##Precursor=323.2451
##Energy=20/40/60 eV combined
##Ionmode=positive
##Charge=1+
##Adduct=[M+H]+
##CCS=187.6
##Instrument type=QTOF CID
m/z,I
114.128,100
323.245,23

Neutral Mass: 322.2369
Precursor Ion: C17H31N4O2+
Fragments: 114.128 C7H16N+
Formula: C17H30N4O2
Rdbe: 5
Groups: amide, secondary amine
Smiles: CNC(CC(C)(C)C)C(=O)NC(c1nc(C2CC2)no1)C(C)C
Name: N-[1-(3-cyclopropyl-1,2,4-oxadiazol-5-yl)-2-methylpropyl]-4,4-dimethyl-2-(methylamino)pentanamide
